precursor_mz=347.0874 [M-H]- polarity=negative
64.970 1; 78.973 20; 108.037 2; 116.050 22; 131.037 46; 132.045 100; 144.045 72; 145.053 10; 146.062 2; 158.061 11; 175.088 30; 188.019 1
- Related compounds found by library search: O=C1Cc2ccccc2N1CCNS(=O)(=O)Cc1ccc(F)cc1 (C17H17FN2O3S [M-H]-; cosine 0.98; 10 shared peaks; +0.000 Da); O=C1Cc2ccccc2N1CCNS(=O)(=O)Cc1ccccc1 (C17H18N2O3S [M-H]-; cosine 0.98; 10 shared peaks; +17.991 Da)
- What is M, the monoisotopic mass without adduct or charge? 348.0944
- Composition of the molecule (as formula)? C17H17FN2O3S
- Note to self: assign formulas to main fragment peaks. 175.088 C10H11N2O-, 158.061 C10H8NO-, 145.053 C9H7NO-, 144.045 C9H6NO-, 132.045 C8H6NO-, 131.037 C8H5NO-, 116.050 C8H6N-, 78.973 HNO2S-
- Best-matching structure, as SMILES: c1cccc2c1N(CCNS(=O)(=O)Cc1cccc(F)c1)C(=O)C2
- Which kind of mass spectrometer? Bruker timsTOF Pro 2
- Energy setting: 60 eV
- CCS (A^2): 169.9
